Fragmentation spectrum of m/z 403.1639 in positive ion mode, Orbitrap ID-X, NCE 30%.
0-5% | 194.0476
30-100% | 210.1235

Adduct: [M+H]+
Molecule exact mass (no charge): 402.1571
Molecular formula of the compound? C19H23ClN6O2
Anyone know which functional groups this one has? imide; tertiary amine; urea; benzene ring; piperidine; aryl chloride
What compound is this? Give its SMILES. Cn1c(CN2CCC(C3(C)NC(=O)NC3=O)CC2)nnc1-c1ccc(Cl)cc1
